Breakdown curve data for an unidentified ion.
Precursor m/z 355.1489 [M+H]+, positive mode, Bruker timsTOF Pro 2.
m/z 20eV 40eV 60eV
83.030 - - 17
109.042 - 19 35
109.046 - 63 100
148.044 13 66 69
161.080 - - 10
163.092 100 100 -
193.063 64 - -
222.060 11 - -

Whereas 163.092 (C11H12F+) is the most intense fragment under gentle conditions, 109.046 (C7H6F+) prevails under harsh ones.
Key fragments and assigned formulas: 193.063 C6H13N2O3S+, 163.092 C11H12F+, 148.044 C5H10NO2S+, 109.046 C7H6F+
What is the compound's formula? C17H23FN2O3S
Which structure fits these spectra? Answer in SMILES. O=C(CN1CCS(=O)(=O)CC1)NC1(c2ccc(F)cc2)CCCC1
Which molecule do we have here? 2-(1,1-dioxo-1lambda6-thiomorpholin-4-yl)-N-[1-(4-fluorophenyl)cyclopentyl]acetamide
